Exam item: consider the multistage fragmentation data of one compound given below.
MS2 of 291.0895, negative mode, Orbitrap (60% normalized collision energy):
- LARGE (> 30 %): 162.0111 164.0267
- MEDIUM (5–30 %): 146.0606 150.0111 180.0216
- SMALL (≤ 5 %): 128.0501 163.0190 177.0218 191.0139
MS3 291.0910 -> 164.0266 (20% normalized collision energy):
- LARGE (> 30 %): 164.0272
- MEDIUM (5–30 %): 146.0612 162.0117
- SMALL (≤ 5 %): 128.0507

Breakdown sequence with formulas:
C15H16ClN2O2- -(C6H9NO2)-> C9H7ClN-
Adduct: [M-H]-
Formula: C15H17ClN2O2
Smiles: O=C(Cc1c[nH]c2cc(Cl)ccc12)NCC1CCOC1
